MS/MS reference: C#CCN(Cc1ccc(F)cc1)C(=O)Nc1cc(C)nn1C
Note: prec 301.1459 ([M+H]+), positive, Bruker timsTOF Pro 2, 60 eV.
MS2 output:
81.045 100 C4H5N2+
83.030 15
96.069 33 C5H8N2+
109.045 62 C7H6F+
122.072 8
136.088 9
